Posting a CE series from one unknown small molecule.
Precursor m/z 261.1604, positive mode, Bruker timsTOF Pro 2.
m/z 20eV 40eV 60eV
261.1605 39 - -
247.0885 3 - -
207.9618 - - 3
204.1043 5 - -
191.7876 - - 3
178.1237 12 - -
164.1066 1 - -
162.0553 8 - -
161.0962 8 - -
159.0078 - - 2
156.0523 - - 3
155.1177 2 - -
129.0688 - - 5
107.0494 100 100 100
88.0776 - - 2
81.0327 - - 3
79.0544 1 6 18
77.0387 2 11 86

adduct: [M+H]+
fragments: 178.1237 C11H16NO+, 107.0494 C7H7O+, 79.0544 C6H7+, 77.0387 C6H5+
formula: C15H20N2O2
smiles: O=C(NC1CC1)N(Cc1cccc(O)c1)CC1CC1
